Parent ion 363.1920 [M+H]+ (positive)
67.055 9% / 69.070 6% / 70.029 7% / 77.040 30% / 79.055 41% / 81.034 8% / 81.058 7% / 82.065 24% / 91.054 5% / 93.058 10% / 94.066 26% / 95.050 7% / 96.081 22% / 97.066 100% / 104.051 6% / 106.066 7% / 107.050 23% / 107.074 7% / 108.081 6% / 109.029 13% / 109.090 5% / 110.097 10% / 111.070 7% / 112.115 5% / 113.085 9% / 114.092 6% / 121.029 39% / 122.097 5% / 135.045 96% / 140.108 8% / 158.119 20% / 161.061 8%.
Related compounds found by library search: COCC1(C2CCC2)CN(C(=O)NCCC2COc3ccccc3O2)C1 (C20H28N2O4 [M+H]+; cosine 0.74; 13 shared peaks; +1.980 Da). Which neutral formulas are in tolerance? C19H26N2O5 (+1.5 ppm), C16H30ClF3O3 (+3.2 ppm), C19H35ClS2 (-5.9 ppm), C12H26F4N6S (-7.9 ppm); 57 CHNOPSFCl formulas within 10 ppm. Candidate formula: C19H26N2O5. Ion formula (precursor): C19H27N2O5+. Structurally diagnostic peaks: 77.040 = phenyl. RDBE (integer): 8. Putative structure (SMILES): O=C(NCCC1COc2ccccc2O1)N1CCOC2(CCOCC2)C1. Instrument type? Bruker timsTOF Pro 2. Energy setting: 60 eV. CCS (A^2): 187.1.
